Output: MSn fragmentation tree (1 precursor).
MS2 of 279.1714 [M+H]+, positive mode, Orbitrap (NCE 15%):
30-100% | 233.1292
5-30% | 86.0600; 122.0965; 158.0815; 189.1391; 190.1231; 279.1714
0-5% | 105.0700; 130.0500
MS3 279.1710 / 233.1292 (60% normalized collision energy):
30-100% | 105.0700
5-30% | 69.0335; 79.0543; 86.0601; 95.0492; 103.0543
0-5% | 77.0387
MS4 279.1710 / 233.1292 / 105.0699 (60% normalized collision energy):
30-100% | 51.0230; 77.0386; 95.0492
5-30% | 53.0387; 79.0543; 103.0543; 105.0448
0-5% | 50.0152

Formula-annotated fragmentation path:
C15H23N2O3+, minus C2H6O gives C13H17N2O2+, minus C5H8N2O2 gives C8H9+
1. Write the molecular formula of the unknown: C15H22N2O3
2. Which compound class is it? Organic acids and derivatives > Carboxylic acids and derivatives > Amino acids, peptides, and analogues
3. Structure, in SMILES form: CCOC(=O)NCCCC(=O)NCCc1ccccc1
4. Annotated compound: santacruzamate A
